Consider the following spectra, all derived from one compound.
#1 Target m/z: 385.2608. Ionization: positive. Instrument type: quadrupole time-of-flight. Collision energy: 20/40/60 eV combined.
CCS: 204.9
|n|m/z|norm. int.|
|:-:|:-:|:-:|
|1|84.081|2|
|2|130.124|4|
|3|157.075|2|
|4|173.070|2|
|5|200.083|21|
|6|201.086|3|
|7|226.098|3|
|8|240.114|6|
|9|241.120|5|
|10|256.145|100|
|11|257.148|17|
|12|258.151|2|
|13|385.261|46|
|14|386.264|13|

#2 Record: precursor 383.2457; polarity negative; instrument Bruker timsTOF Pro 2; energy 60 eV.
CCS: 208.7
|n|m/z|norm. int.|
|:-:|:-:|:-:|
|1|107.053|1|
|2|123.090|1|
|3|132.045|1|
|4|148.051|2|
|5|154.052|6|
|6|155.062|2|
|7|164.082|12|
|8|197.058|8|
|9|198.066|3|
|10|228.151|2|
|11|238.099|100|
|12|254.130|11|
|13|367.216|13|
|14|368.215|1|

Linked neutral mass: 384.2535 from 385.2608 as [M+H]+, 384.2530 from 383.2457 as [M-H]-
- Assigned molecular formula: C22H32N4O2
- Top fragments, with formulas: from the [M+H]+ precursor, 256.145 C15H18N3O+, 240.114 C14H14N3O+, 226.098 C13H12N3O+, 200.083 C11H10N3O+, 130.124 C7H16NO+
- Structure, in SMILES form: CCOC1CCN(C(=O)Nc2cc(C(C)(C)C)nn2-c2ccccc2C)CC1
